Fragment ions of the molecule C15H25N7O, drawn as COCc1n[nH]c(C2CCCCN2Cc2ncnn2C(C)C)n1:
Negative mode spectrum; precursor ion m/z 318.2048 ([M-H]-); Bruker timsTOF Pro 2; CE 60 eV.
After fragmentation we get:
big peaks (30-100%): [83.062, 137.047 [C5H5N4O-], 138.067 [C6H8N3O-], 195.126 [C9H15N4O-]]
mid-size peaks (5-30%): [93.021 [C3HN4-], 94.041 [C4H4N3-], 95.049, 96.082 [C6H10N-], 106.041 [C5H4N3-], 108.057 [C5H6N3-], 121.064, 125.060, 134.072 [C7H8N3-], 151.075, 164.083 [C8H10N3O-], 176.107]
Collision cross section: 187.1
